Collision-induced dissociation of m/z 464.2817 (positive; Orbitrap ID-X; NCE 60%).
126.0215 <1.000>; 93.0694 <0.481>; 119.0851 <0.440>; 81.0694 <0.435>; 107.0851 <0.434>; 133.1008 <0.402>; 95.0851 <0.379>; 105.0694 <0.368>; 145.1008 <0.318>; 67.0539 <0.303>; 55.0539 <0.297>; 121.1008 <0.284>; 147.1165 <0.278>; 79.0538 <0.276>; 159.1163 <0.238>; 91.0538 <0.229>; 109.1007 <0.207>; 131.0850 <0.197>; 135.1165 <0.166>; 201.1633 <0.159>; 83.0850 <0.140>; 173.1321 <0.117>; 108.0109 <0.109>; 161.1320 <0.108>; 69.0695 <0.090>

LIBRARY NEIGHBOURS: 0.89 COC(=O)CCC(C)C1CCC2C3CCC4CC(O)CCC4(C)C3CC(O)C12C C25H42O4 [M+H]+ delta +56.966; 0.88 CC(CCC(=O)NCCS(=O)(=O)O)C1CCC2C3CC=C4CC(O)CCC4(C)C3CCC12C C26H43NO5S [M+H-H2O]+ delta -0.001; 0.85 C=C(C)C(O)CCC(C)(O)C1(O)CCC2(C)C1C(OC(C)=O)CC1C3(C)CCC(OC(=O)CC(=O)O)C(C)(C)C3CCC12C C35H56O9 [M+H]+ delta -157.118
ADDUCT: [M+H-2H2O]+
CANDIDATE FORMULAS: C22H38F5N5O2 (+2.0 ppm), C22H47ClFN5S2 (+2.0 ppm), C26H45NO6S (-2.4 ppm), C17H39ClF5N9 (+3.7 ppm); 49 CHNOPSFCl formulas within 5 ppm
FORMULA: C26H45NO6S
NP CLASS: Terpenoids > Steroids
SMILES: CC(CCC(=O)NCCS(=O)(=O)O)C1CCC2C3C(O)CC4CC(O)CCC4(C)C3CCC12C
